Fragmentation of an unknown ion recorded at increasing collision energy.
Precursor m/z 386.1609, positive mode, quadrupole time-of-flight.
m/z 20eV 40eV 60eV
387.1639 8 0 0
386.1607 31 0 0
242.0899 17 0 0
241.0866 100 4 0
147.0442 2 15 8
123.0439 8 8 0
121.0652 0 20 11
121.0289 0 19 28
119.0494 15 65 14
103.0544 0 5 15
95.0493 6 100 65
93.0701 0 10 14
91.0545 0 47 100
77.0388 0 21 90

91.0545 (C7H7+) becomes the base peak at high energy, while 241.0866 (C15H13O3+) holds that role at low energy.
Name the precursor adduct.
[M+H]+
List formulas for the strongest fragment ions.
241.0866 C15H13O3+, 147.0442 C9H7O2+, 121.0652 C8H9O+, 121.0289 C7H5O2+, 119.0494 C8H7O+, 103.0544 C8H7+, 95.0493 C6H7O+, 93.0701 C7H9+
Provide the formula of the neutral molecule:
C21H23NO6
Structure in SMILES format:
O=C(O)CC1CN(C(=O)c2ccccc2OCCOc2ccccc2)CCO1
